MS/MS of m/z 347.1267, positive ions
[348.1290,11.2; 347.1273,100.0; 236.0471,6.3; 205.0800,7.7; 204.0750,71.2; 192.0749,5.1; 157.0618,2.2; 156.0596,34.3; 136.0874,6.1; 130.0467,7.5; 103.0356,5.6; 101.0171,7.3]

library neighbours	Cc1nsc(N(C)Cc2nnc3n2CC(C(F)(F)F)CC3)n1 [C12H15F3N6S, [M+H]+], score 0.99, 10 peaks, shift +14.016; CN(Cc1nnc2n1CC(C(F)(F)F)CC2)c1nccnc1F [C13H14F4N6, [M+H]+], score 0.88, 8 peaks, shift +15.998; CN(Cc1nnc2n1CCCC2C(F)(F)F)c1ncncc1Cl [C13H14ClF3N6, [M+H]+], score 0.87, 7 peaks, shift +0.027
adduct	[M+H]+
candidate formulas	C13H17F3N6S (+1.9 ppm), C12H19ClF4N4O (+3.1 ppm), C15H24ClN2O3P (-5.4 ppm), C10H24ClN4O5P (+6.2 ppm), C12H25Cl2FN4S (+9.6 ppm); 86 CHNOPSFCl formulas within 10 ppm
formula	C13H17F3N6S
fragments	204.0750 C8H9F3N3+, 192.0749 C7H9F3N3+, 156.0596 C6H10N3S+, 136.0874 C7H10N3+, 103.0356 C5H5F2+, 101.0171 C3H5N2S+
groups	trifluoromethyl
smiles	CCc1nsc(N(C)Cc2nnc3n2CC(C(F)(F)F)CC3)n1
instrument	Bruker timsTOF Pro 2
collision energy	20/40/60 eV combined
ccs	173.7
